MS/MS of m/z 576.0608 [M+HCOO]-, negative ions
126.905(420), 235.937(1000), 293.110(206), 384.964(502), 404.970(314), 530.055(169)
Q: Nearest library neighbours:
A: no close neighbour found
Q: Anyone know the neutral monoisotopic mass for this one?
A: 531.0631
Q: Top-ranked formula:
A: C21H21F3IN3O2
Q: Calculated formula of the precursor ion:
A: C22H22F3IN3O4-
Q: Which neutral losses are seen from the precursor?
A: CH2O2 (formic acid from the adduct) to 530.055
Q: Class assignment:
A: Benzenoids > Benzene and substituted derivatives > Benzoic acids and derivatives
Q: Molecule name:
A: Cobimetinib
Q: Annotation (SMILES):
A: O=C(c1ccc(F)c(F)c1Nc1ccc(I)cc1F)N1CC(O)(C2CCCCN2)C1
Q: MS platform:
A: Orbitrap ID-X
Q: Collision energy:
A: 30% (normalized)
